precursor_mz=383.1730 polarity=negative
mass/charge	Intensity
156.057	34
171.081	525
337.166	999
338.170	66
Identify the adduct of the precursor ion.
[M+HCOO]-
Neutral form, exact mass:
338.1743
Give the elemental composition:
C19H22N4O2
Present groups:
amide; methoxy; benzene ring
Enter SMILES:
n1cncn1CCC(C)NC(=O)Cc1cccc2ccc(OC)cc12
Instrument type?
Bruker timsTOF Pro 2
CE:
20 eV
CCS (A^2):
190.4
